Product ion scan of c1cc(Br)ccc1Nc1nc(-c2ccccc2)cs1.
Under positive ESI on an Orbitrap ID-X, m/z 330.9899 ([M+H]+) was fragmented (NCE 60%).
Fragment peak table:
strong (>30%): 251.0640 149.0292 104.0491
medium (5-30%): 252.0719 150.0244 135.0260 134.0182 91.0539
